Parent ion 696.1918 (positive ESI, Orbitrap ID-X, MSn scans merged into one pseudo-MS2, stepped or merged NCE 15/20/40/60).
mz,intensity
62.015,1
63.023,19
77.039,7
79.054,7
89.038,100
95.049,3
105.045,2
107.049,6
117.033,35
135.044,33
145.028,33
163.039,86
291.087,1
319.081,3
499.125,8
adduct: [M+NH4]+
formula: C34H30O15
groups: carboxylic acid, ester, phenol, alcohol, benzene ring
smiles: O=C(C=Cc1ccc(O)c(O)c1)OC1CC(O)(C(=O)O)CC(OC(=O)C=Cc2ccc(O)c(O)c2)C1OC(=O)C=Cc1ccc(O)c(O)c1
name: 3,4,5-tricaffeoylquinic acid
reported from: Ipomoea batatas, Artemisia annua
